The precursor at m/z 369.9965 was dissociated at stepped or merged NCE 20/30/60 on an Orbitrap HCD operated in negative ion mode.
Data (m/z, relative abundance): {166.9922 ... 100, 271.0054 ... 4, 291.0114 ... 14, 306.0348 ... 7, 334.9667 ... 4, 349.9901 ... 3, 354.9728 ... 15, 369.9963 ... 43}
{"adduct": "[M-H]-", "neutral_mass": "371.0051", "candidate_formulas": "C14H9ClF2N3O3P (-0.1 ppm), C10H8F3N3O7S (+0.7 ppm), C7H13Cl2F2N5O4S (+1.2 ppm), C9H6F5N7S2 (-2.3 ppm), C13H7F6NO3S (-3.5 ppm); 78 CHNOPSFCl formulas within 5 ppm", "formula": "C13H7F6NO3S", "fragments": "354.9728 C12H3F6NO3S-, 349.9901 C13H5F5NO3S-, 334.9667 C12H2F5NO3S-", "neutral_losses": "CH3 (a methyl radical) to 354.9728, FH (hydrogen fluoride) to 349.9901", "groups": "methoxy, aniline nitrogen, sulfonamide, benzene ring, aryl fluoride", "name": "Batabulin", "smiles": "COc1ccc(NS(=O)(=O)c2c(F)c(F)c(F)c(F)c2F)cc1F"}
